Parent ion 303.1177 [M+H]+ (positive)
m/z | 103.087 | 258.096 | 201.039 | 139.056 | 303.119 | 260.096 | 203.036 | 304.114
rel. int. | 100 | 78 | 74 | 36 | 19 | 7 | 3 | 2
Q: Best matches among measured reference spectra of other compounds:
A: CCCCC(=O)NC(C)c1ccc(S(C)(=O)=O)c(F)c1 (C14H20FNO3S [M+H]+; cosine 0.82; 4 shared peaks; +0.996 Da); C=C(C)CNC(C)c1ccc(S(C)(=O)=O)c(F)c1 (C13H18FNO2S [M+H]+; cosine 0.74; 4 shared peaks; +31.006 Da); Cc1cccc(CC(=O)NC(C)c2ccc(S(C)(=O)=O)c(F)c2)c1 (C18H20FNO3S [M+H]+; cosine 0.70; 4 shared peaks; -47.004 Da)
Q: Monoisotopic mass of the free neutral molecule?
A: 302.1100
Q: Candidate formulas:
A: C11H13F3N6O (+0.4 ppm), C13H19FN2O3S (+1.3 ppm), C14H12F2N6 (+4.2 ppm); 49 CHNOPSFCl formulas within 10 ppm
Q: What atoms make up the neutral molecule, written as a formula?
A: C13H19FN2O3S
Q: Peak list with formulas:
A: 258.096 C12H17FNO2S+, 201.039 C9H10FO2S+, 103.087 C4H11N2O+
Q: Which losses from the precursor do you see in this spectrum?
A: CH3NO (formamide (or NH3 + CO)) to 258.096
Q: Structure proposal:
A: CCC(NC(C)c1ccc(S(C)(=O)=O)c(F)c1)C(N)=O
Q: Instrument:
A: Bruker timsTOF Pro 2
Q: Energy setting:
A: 20 eV
Q: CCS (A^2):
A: 172.2
